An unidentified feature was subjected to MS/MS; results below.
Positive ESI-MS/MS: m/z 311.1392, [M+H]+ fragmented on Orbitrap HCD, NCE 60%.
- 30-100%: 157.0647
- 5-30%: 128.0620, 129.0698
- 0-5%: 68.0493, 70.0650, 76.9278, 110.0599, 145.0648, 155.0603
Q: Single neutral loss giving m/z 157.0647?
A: C7H10N2O2
Q: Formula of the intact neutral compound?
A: C18H18N2O3
Q: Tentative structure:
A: Cc1noc(C)c1CC(=O)NCc1ccc(-c2ccoc2)cc1
